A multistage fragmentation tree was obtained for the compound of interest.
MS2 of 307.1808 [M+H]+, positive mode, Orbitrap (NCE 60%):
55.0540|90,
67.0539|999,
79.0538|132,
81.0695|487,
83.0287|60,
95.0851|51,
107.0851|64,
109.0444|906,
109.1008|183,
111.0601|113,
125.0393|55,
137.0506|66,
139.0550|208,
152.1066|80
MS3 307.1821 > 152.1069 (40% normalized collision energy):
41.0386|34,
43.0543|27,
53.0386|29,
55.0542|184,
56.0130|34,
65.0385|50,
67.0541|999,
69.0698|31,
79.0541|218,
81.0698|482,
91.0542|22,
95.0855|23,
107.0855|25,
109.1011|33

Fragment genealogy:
C17H24FN2O2+ -(C8H10FNO)-> C9H14NO+
Q: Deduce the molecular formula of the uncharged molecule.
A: C17H23FN2O2
Q: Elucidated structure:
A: COc1ccc(F)cc1CNC(=O)N1CCC2(CCC2)CC1
Q: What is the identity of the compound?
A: N-[(5-fluoro-2-methoxyphenyl)methyl]-7-azaspiro[3.5]nonane-7-carboxamide
